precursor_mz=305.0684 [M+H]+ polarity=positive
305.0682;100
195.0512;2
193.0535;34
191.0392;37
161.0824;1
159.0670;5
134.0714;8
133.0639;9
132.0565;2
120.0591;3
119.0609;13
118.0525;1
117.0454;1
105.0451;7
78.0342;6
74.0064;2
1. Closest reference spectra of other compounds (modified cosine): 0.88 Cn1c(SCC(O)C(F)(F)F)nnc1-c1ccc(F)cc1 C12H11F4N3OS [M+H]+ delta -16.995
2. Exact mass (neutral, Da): 304.0606
3. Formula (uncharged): C11H11F3N4OS
4. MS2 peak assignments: 193.0535 C8H9N4S+; 159.0670 C8H7N4+; 78.0342 C5H4N+
5. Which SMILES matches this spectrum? Cn1c(SCC(O)C(F)(F)F)nnc1-c1cccnc1
6. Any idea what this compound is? 1,1,1-trifluoro-3-{[4-methyl-5-(pyridin-3-yl)-4H-1,2,4-triazol-3-yl]sulfanyl}propan-2-ol
7. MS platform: Bruker timsTOF Pro 2
8. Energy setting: stepped 20/40/60 eV
9. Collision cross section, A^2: 162.8
